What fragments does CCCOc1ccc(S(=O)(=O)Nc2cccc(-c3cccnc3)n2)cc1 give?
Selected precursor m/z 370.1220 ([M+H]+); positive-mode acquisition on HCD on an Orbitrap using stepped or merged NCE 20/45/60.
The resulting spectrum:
strong (>30%): 171.0790 144.0682 370.1212
medium (5-30%): 170.0714
weak (<5%): 145.0760
